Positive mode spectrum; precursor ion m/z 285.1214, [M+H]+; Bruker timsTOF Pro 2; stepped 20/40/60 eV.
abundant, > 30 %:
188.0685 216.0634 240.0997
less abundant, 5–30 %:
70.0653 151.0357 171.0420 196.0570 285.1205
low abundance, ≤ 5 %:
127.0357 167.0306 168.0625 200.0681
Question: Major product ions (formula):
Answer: 240.0997 C13H13F3N+, 216.0634 C10H9F3NO+, 196.0570 C10H8F2NO+, 188.0685 C9H9F3N+, 171.0420 C9H6F3+, 168.0625 C9H8F2N+, 151.0357 C9H5F2+, 70.0653 C4H8N+
Question: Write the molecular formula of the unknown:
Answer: C14H15F3N2O
Question: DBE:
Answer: 7
Question: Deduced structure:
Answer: C(#CC)CNC(C)(C(N)=O)c1cccc(C(F)(F)F)c1
Question: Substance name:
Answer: 2-[(but-2-yn-1-yl)amino]-2-[3-(trifluoromethyl)phenyl]propanamide
